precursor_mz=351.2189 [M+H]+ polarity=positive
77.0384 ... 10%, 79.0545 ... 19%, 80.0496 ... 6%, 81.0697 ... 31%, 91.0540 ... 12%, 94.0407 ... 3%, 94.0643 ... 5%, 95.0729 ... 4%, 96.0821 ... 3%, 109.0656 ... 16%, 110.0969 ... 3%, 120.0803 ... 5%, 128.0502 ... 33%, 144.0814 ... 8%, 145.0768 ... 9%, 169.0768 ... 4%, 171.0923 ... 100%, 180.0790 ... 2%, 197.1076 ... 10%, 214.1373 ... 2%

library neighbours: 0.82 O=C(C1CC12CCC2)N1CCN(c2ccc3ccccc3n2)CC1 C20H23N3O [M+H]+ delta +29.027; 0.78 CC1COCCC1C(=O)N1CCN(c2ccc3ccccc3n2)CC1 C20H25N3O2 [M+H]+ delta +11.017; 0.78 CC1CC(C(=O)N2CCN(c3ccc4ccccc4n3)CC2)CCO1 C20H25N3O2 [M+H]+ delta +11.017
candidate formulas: C21H26N4O (+2.7 ppm), C17H32ClFN2O2 (-5.7 ppm), C18H32F2O2S (+7.2 ppm); 26 CHNOPSFCl formulas within 10 ppm
formula: C21H26N4O
fragments: 171.0923 C11H11N2+; 128.0502 C9H6N+; 81.0697 C6H9+
smiles: O=C(C1CC12CCNCC2)N1CCN(c2ccc3ccccc3n2)CC1
instrument: Bruker timsTOF Pro 2
collision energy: 60 eV
ccs: 182.2
